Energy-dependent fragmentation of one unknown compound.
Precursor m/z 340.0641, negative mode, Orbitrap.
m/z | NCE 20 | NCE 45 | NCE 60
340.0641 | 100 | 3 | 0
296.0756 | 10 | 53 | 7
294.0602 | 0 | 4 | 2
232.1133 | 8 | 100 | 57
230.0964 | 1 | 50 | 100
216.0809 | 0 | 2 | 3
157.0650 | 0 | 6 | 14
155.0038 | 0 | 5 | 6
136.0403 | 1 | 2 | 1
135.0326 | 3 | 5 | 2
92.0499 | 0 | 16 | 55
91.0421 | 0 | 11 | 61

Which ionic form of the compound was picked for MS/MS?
[M-H]-
Peak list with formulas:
296.0756 C17H14NO2S-; 92.0499 C6H6N-; 91.0421 C6H5N-
Give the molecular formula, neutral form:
C18H15NO4S
Connectivity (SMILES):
Cc1ccc(S(=O)(=O)Nc2ccccc2C(=O)O)c2ccccc12
What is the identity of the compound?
2-{[(4-methyl-1-naphthyl)sulfonyl]amino}benzoic acid
